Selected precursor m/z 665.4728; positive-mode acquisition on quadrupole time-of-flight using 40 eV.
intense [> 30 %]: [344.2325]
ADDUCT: [2M+Na]+
NEUTRAL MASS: 321.2416
FORMULA: C18H31N3O2
